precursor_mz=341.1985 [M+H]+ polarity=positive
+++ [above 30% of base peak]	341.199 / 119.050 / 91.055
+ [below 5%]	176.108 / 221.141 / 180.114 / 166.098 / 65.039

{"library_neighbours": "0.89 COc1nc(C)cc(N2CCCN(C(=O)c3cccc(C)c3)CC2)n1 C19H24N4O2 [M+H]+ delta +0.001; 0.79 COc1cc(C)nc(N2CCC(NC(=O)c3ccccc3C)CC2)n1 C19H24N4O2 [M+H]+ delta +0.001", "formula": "C19H24N4O2", "precursor_ion": "C19H25N4O2+", "fragments": "176.108 C11H14NO+, 119.050 C8H7O+, 91.055 C7H7+", "name": "1-(4-methoxy-6-methylpyrimidin-2-yl)-4-(3-methylbenzoyl)-1,4-diazepane", "smiles": "COc1cc(C)nc(N2CCCN(C(=O)c3cccc(C)c3)CC2)n1", "instrument": "Bruker timsTOF Pro 2", "collision_energy": "stepped 20/40/60 eV", "ccs": "176.7"}
